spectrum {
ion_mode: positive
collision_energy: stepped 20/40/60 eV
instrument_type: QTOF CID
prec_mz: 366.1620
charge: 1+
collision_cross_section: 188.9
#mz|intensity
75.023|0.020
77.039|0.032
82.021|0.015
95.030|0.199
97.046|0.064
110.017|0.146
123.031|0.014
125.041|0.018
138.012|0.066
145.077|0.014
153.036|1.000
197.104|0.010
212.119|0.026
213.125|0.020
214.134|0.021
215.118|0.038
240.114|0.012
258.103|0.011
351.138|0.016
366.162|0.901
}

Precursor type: [M+H]+. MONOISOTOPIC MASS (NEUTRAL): 365.1540. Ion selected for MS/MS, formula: C21H21FN3O2+. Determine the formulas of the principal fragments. 153.036 C8H6FO2+, 97.046 C6H6F+, 95.030 C6H4F+, 77.039 C6H5+. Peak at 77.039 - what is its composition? C6H5+. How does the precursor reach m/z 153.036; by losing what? C13H15N3. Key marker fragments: 77.039 = phenyl. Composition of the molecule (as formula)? C21H20FN3O2. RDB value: 13. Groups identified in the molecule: amide; methoxy; benzene ring; pyrazole; aryl fluoride. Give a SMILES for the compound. COc1ccc(F)cc1C(=O)Nc1c(C)c(C2CC2)nn1-c1ccccc1.
